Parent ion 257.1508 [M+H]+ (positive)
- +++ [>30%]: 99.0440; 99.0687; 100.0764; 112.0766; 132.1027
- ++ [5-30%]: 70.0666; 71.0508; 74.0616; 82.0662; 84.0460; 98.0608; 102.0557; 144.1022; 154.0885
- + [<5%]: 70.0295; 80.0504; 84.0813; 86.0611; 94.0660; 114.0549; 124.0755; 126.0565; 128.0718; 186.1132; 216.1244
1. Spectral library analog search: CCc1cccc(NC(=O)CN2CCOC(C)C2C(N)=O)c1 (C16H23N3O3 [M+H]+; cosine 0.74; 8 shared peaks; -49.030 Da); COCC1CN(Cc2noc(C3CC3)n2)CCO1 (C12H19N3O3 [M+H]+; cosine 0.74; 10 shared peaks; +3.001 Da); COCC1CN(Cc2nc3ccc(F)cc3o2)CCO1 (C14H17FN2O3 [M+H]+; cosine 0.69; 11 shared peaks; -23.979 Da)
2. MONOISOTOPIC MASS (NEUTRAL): 256.1423
3. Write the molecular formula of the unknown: C12H20N2O4
4. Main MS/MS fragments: 144.1022 C7H14NO2+, 132.1027 C6H14NO2+, 112.0766 C6H10NO+, 100.0764 C5H10NO+, 99.0687 C5H9NO+, 99.0440 C5H7O2+, 98.0608 C5H8NO+, 84.0460 C4H6NO+
5. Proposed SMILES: COCC1CN(C(=O)C2CN(C(C)=O)C2)CCO1
6. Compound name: 1-{3-[2-(methoxymethyl)morpholine-4-carbonyl]azetidin-1-yl}ethan-1-one
7. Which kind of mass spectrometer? Bruker timsTOF Pro 2
8. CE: 40 eV
